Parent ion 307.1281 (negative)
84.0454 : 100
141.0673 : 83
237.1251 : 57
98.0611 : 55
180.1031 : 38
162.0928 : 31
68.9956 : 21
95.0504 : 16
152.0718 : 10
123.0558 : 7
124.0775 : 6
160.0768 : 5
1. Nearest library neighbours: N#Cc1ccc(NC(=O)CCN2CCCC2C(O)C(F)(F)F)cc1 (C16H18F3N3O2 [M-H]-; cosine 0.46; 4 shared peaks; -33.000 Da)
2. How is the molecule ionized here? [M-H]-
3. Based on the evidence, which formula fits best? C13H19F3N2O3
4. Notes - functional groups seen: amide; alcohol; trifluoromethyl
5. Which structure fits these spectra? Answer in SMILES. CNC(=O)C1(C(=O)N2CCCC(O)(C(F)(F)F)CC2)CC1
6. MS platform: Bruker timsTOF Pro 2
7. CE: 40 eV
8. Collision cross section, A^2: 170.7
